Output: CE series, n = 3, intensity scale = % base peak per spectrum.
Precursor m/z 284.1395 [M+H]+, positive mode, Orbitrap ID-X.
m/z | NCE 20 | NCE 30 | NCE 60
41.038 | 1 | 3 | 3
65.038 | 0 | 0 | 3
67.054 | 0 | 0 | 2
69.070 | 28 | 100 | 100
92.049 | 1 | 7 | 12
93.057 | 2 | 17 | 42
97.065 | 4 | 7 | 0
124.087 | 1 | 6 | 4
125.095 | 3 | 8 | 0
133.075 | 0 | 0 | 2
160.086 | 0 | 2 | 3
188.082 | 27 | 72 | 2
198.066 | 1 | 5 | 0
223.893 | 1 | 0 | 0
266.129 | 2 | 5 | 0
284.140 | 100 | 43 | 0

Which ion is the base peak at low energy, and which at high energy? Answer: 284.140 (C16H18N3O2+) and 69.070 (C5H9+), respectively.
Fragment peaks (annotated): 188.082 C10H10N3O+; 93.057 C6H7N+; 92.049 C6H6N+; 69.070 C5H9+
Give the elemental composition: C16H17N3O2
Putative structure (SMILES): O=C(Nc1ccc(Oc2cnccn2)cc1)C1CCCC1
